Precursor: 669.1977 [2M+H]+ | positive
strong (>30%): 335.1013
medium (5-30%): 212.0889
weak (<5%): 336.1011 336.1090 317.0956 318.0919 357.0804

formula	C14H14F4N2O3
fragments	335.1013 C14H15F4N2O3+
smiles	O=C(NC1CCCN(c2ccc(OC(F)F)cc2)C1=O)C(F)F
instrument	Bruker timsTOF Pro 2
collision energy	stepped 20/40/60 eV
ccs	228.5
